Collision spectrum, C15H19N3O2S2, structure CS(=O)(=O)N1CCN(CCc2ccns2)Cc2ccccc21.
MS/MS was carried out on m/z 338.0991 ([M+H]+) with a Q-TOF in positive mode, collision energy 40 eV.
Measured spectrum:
ABUNDANT (above 30% of base peak)	132.0814	161.1081	239.0858
LESS ABUNDANT (5-30%)	118.0657	120.0814	159.0922	160.1003
LOW ABUNDANCE (below 5%)	112.0222	117.0580	130.0661	147.0927	155.0644
